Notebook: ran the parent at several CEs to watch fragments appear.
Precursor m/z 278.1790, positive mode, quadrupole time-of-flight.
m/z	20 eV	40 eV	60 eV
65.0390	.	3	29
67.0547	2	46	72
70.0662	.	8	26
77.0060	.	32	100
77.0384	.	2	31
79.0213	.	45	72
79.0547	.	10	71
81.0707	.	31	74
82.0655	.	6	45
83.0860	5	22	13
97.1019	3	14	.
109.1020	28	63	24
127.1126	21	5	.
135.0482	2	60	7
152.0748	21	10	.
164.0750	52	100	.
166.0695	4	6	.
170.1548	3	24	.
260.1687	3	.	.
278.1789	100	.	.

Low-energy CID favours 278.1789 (C13H28NO3S+), whereas high-energy CID favours 77.0060 (C2H5OS+).
ADDUCT: [M+H]+
FORMULA: C13H27NO3S
SMILES: CCS(=O)(=O)CC(C)NCC1CCOC1C(C)C
NAME: [1-(ethanesulfonyl)propan-2-yl]({[(2R,3R)-2-(propan-2-yl)oxolan-3-yl]methyl})amine
